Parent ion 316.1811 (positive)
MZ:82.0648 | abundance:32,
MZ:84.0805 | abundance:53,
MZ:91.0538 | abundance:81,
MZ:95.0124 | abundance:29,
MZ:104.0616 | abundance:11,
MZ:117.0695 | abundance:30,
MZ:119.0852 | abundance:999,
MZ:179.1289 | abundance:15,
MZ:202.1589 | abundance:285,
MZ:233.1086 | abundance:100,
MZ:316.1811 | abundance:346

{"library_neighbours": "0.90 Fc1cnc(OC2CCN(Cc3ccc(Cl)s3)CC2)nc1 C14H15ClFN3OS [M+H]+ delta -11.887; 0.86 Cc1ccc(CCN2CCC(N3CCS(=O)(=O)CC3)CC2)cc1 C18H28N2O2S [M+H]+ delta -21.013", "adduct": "[M+H]+", "candidate_formulas": "C13H22F5N3 (+1.4 ppm), C11H19F2N9 (+2.1 ppm), C18H22FN3O (-2.8 ppm); 12 CHNOPSFCl formulas within 5 ppm", "formula": "C18H22FN3O", "fragments": "202.1589 C14H20N+; 119.0852 C9H11+; 91.0538 C7H7+; 84.0805 C5H10N+; 82.0648 C5H8N+", "diagnostic_ions": "91.0538 = benzyl/tropylium; 84.0805 = tetrahydropyridinium (piperidine type)", "smiles": "c1(C)ccc(C)cc1CN1CCC(Oc2ncc(F)cn2)CC1", "instrument": "Orbitrap ID-X", "collision_energy": "merged NCE 20/30/60"}
